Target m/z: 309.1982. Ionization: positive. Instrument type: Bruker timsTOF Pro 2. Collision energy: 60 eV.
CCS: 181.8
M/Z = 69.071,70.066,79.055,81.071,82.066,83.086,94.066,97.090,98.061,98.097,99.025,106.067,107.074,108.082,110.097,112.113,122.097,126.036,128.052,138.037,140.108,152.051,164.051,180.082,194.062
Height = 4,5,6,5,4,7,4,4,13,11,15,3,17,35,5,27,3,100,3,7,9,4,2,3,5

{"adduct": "[M+H]+", "neutral_mass": "308.1900", "precursor_ion": "C17H26FN2O2+", "fragments": "140.108 C8H14NO+; 138.037 C7H5FNO+; 126.036 C6H5FNO+; 112.113 C7H14N+; 98.097 C6H12N+; 98.061 C5H8NO+; 83.086 C6H11+; 79.055 C6H7+", "formula": "C17H25FN2O2", "rdbe": "6", "groups": "amide, tertiary amine, benzene ring, piperidine, aryl fluoride", "smiles": "CC(C)Oc1ccc(NC(=O)C2CCN(C)C(C)C2)c(F)c1"}
